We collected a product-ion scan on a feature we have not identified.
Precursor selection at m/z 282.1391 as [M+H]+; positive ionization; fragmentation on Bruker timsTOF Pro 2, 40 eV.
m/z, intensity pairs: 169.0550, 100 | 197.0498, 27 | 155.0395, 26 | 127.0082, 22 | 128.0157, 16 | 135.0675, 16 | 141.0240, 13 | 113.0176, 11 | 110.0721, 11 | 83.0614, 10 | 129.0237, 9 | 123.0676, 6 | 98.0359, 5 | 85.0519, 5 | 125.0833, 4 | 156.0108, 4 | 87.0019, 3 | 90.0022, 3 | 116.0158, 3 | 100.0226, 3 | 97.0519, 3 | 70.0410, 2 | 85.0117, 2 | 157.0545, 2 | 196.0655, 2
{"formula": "C12H19N5OS", "name": "2-{[5-amino-4-(prop-2-en-1-yl)-4H-1,2,4-triazol-3-yl]sulfanyl}-N-(cyclobutylmethyl)acetamide", "smiles": "C=CCn1c(N)nnc1SCC(=O)NCC1CCC1"}
